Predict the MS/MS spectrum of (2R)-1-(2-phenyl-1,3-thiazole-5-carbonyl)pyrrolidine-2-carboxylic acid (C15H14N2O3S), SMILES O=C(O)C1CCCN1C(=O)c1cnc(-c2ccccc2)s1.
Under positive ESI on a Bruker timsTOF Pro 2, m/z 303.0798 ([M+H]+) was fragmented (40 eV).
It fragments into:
70.0661:7.5 94.0658:7.3 98.0608:12.4 104.0501:46.2 114.0557:11.3 121.0115:43.5 122.0611:100.0 128.0538:8.3 154.0330:5.1 156.0482:5.2 160.0222:53.9 162.0383:87.3 175.0458:10.6 188.0171:18.4 190.0333:31.6 206.0279:17.7 257.0739:14.2 259.0908:88.6 275.0848:17.2 303.0801:18.4
